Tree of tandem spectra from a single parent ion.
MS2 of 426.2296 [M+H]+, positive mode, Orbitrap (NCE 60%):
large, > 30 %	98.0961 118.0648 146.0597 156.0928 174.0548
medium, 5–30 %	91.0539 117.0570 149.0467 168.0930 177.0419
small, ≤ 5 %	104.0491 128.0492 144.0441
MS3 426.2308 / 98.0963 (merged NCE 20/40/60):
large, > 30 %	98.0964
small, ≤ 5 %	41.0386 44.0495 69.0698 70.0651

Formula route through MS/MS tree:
C23H29FN5O2+, minus C17H17FN4O2 gives C6H12N+
Question: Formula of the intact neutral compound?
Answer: C23H28FN5O2
Question: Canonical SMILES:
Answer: CCc1ncnc(N(C)CC2CCN(C(=O)c3[nH]c4ccccc4c3OC)CC2)c1F
